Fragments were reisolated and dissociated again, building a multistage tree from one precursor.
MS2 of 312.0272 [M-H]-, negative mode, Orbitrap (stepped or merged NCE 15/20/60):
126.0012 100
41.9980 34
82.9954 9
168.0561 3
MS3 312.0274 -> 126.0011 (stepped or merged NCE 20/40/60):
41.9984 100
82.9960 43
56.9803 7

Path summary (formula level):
C15H10N3OS2- -(C10H6N2S)-> C5H4NOS-
Question: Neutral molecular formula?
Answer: C15H11N3OS2
Question: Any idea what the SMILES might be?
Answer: O=C(NC(=S)Nc1cccc2ncccc12)c1cccs1
